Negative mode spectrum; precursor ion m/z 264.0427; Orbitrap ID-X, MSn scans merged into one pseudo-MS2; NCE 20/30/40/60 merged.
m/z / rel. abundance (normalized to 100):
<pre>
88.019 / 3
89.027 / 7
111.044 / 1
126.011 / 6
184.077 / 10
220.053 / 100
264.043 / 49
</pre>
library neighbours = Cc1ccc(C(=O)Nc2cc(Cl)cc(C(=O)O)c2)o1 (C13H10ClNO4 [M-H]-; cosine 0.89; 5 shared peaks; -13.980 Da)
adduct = [M-H]-
candidate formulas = C11H8FN3O4 (+0.3 ppm), C13H12ClNO3 (-2.2 ppm), C8H9F2N3O5 (-4.0 ppm); 16 CHNOPSFCl formulas within 5 ppm
formula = C13H12ClNO3
precursor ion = C13H11ClNO3-
smiles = O=C(O)c1cc(Cl)cc(NC(=O)C2CC=CC2)c1
